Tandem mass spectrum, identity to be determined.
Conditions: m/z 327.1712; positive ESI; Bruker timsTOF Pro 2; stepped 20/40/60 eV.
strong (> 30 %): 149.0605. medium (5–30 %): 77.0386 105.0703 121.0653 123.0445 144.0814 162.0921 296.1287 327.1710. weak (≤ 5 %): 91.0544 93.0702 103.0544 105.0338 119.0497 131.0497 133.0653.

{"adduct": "[M+H]+", "formula": "C19H22N2O3", "smiles": "CNCCc1ccccc1C(=O)NCc1ccc2c(c1)OCCO2"}
